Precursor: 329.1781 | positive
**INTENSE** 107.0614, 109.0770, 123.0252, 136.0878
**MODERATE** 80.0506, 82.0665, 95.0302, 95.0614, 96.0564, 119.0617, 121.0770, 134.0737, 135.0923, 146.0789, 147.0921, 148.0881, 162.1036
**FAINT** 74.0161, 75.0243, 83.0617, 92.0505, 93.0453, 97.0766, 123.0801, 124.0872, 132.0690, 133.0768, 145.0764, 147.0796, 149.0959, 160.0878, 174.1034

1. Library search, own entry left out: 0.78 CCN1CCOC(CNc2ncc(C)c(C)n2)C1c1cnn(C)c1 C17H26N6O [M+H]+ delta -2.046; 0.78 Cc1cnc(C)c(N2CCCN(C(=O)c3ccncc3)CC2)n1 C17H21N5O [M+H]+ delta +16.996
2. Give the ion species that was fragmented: [M+H]+
3. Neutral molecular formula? C18H21FN4O
4. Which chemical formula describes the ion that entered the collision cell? C18H22FN4O+
5. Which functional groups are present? amide; benzene ring; piperidine; aryl fluoride
6. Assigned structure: Cc1cnc(C)c(N2CCC(NC(=O)c3ccccc3F)CC2)n1
7. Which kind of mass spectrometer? Bruker timsTOF Pro 2
8. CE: 60 eV
9. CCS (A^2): 183.2
